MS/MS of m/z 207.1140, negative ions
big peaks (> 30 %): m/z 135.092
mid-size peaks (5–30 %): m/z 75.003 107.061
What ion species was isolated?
[M-H]-
Which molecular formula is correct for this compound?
C11H16N2O2
For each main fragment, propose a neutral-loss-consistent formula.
135.092 C8H11N2-; 107.061 C6H7N2-
Detected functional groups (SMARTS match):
carboxylic acid; imidazole
Give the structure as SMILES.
CC(C)c1nc2c([nH]1)CC(C(=O)O)CC2
Which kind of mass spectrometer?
Orbitrap ID-X
Which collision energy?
NCE 60%
